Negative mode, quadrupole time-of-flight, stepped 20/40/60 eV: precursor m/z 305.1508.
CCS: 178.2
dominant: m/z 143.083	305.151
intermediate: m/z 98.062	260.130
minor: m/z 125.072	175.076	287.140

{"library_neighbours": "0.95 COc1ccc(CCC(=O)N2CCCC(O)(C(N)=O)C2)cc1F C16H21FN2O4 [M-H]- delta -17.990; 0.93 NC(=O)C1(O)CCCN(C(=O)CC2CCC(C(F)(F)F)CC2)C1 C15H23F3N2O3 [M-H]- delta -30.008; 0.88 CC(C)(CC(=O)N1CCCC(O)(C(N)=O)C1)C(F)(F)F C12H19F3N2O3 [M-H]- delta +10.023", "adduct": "[M-H]-", "neutral_mass": "306.1580", "candidate_formulas": "C16H22N2O4 (+0.4 ppm), C9H22N8O2S (-1.9 ppm), C13H23FN2O5 (-3.3 ppm), C14H19FN6O (-7.7 ppm); 25 CHNOPSFCl formulas within 10 ppm", "formula": "C16H22N2O4", "fragments": "260.130 C15H18NO3-, 143.083 C6H11N2O2-, 98.062 C5H8NO-", "neutral_losses": "CH3NO (formamide (or NH3 + CO)) to 260.130", "smiles": "COc1ccc(CCC(=O)N2CCCC(O)(C(N)=O)C2)cc1"}
